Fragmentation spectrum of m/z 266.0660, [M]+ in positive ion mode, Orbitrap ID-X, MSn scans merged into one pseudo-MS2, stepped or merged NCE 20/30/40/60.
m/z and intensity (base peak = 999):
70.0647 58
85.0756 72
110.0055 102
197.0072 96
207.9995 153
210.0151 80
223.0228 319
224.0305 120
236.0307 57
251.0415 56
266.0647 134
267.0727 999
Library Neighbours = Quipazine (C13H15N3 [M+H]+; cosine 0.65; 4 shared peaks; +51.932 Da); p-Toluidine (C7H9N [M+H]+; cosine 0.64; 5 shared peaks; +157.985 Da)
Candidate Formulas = C8H15N2O6P (-0.8 ppm), C12H20Cl2S (+1.0 ppm), C5H13F3N4O3S (+1.9 ppm), C11H14N4S2 (+2.1 ppm); 16 CHNOPSFCl formulas within 5 ppm
Formula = C11H14N4S2
Fragments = 224.0305 C9H10N3S2+, 223.0228 C9H9N3S2+, 207.9995 C8H6N3S2+, 197.0072 C7H7N3S2+, 110.0055 C5H4NS+
Groups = secondary amine, thioether, piperazine, thiophene
Smiles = c1csc(C2=NN=C(N3CCNCC3)SC2)c1
Name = ZERENEX ZXG007313
